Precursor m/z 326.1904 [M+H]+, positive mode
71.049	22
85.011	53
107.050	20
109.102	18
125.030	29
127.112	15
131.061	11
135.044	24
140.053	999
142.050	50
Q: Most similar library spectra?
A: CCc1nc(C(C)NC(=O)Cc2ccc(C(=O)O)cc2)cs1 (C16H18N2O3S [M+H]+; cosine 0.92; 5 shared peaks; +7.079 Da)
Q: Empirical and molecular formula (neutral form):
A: C16H27N3O2S
Q: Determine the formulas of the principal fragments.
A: 140.053 C7H10NS+
Q: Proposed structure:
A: CCc1nc(C(C)NC(=O)NC(C)CCC2CCCO2)cs1
Q: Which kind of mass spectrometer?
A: Bruker timsTOF Pro 2
Q: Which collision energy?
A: 40 eV
Q: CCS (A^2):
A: 178.2
